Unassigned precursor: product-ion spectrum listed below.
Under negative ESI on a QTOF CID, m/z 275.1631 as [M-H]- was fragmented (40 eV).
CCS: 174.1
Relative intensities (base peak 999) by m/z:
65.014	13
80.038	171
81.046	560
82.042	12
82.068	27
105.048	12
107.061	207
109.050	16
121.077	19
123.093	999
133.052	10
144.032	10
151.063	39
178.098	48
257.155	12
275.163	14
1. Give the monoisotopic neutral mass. 276.1699
2. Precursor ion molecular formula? C13H19N6O-
3. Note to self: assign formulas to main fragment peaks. 178.098 C9H12N3O-, 151.063 C6H7N4O-, 123.093 C7H11N2-, 107.061 C6H7N2-, 81.046 C4H5N2-, 80.038 C4H4N2-
4. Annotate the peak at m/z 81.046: C4H5N2-
5. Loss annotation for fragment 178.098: C4H7N3
6. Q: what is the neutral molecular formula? C13H20N6O
7. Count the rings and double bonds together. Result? 7
8. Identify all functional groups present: amide; pyrazole
9. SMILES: Cc1nnc(CNC(=O)c2cc(CC(C)C)n[nH]2)n1C
